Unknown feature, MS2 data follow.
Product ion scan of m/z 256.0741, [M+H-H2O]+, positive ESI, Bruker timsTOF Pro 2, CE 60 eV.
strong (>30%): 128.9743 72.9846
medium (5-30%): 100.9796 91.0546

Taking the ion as [M+H-H2O]+, the neutral mass is 256.0741 + 17.0033 = 273.0774 Da.
Elemental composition C12H16ClNO4 (+2.2 ppm, RDBE 5), picked from 33 formulas within 10 ppm.
Main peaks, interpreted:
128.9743 C5H2ClO2+, loss of C7H13NO
100.9796 C4H2ClO+, loss of C8H13NO2
91.0546 C7H7+, loss of C5H8ClNO3
72.9846 C3H2Cl+, loss of C9H13NO3
Fragment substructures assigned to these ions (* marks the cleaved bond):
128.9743 *C(=O)c1ccc(Cl)o1
100.9796 *c1ccc(Cl)o1
Everything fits CCC(CC)(CNC(=O)c1ccc(Cl)o1)C(=O)O, a C12H16ClNO4 molecule.
